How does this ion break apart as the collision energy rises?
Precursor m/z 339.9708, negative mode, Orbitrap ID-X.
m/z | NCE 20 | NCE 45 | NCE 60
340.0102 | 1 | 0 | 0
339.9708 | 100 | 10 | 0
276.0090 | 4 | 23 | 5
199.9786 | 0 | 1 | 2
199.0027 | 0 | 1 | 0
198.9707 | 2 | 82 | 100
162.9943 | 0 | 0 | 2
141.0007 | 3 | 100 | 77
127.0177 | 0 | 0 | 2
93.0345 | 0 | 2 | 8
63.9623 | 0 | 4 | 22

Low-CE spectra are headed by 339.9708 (C13H8Cl2N3O2S-); high-CE spectra are headed by 198.9707 (C7H3Cl2N3-).
Determine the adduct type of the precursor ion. [M-H]-
Which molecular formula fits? C13H9Cl2N3O2S
Give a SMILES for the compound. n1c(NS(=O)(=O)c2ccccc2)[nH]c2cc(Cl)c(Cl)cc12
